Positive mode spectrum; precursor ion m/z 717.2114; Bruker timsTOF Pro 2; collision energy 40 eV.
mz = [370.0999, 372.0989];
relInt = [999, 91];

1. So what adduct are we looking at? [2M+Na]+
2. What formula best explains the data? C17H18FN3O2S
3. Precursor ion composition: C34H36F2N6NaO4S2+
